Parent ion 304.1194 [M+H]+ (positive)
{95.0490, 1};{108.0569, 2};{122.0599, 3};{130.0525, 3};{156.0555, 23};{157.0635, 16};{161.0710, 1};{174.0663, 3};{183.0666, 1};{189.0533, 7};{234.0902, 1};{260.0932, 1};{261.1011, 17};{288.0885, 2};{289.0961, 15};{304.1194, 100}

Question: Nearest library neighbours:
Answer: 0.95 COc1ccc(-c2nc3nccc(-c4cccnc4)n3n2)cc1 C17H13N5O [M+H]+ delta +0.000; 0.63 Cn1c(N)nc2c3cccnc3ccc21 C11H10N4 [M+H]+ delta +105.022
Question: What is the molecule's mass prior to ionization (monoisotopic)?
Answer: 303.1120
Question: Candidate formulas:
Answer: C17H13N5O (+0.4 ppm), C13H18FNO6 (+1.0 ppm), C8H19ClFN5O4 (+3.8 ppm); 18 CHNOPSFCl formulas within 5 ppm
Question: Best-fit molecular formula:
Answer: C17H13N5O
Question: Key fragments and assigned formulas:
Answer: 289.0961 C16H11N5O+
Question: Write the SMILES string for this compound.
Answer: COc1ccc(-c2nc3nccc(-c4ccncc4)n3n2)cc1
Question: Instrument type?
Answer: Orbitrap ID-X
Question: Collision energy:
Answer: NCE 20/60 merged
